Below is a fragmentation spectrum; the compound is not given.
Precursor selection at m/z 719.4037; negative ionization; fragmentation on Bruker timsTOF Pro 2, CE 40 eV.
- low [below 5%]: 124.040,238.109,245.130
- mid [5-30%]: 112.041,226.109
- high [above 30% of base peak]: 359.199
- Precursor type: [2M-H]-
- Neutral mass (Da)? 360.2049
- Give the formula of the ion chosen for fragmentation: C40H55N4O8-
- Main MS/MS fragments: 359.199 C20H27N2O4-, 226.109 C11H16NO4-, 112.041 C5H6NO2-
- Fragment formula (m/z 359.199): C20H27N2O4-
- Deduce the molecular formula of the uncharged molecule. C20H28N2O4
- Equivalents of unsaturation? 8
- What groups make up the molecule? carboxylic acid, amide, lactam, benzene ring
- Structure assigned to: 2-({[1-(3,4-dimethylphenyl)-6-oxopiperidin-3-yl]formamido}methyl)pentanoic acid
- Assigned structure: CCCC(CNC(=O)C1CCC(=O)N(c2ccc(C)c(C)c2)C1)C(=O)O
